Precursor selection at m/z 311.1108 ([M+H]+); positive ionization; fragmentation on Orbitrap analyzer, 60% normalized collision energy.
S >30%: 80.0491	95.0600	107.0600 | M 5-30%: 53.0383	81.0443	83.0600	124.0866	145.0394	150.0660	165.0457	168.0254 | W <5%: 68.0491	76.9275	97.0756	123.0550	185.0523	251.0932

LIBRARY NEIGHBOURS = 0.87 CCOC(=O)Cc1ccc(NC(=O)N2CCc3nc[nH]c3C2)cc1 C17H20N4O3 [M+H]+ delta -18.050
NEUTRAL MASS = 310.1041
FORMULA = C14H13F3N4O
FRAGMENTS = 168.0254 C8H4F2NO+; 124.0866 C6H10N3+; 107.0600 C6H7N2+; 95.0600 C5H7N2+; 80.0491 C5H6N+
GROUPS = urea, benzene ring, imidazole, trifluoromethyl
SMILES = O=C(Nc1ccccc1C(F)(F)F)N1CCc2nc[nH]c2C1
NAME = N-[2-(TRIFLUOROMETHYL)PHENYL]-1H,4H,5H,6H,7H-IMIDAZO[4,5-C]PYRIDINE-5-CARBOXAMIDE
